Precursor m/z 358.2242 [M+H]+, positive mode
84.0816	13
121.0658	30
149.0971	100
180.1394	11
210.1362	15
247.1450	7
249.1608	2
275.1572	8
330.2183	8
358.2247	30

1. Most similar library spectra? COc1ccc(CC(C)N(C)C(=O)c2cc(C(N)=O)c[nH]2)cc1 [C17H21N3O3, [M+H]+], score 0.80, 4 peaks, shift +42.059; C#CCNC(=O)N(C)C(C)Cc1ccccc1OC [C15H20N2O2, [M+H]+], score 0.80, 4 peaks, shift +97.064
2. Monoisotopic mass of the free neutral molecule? 357.2165
3. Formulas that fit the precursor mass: C19H27N5O2 (+1.3 ppm), C14H30F3N5S (-1.3 ppm), C15H32FNO7 (+1.8 ppm), C13H29F2N5O4 (-5.1 ppm), C11H32ClN9S (-5.8 ppm); 29 CHNOPSFCl formulas within 10 ppm
4. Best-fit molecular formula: C19H27N5O2
5. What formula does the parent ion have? C19H28N5O2+
6. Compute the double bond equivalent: 9
7. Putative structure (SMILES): COc1ccccc1CC(C)N(C)C(=O)c1cn(C2CCNCC2)nn1
8. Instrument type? Bruker timsTOF Pro 2
9. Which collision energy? 20 eV
10. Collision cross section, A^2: 184.3
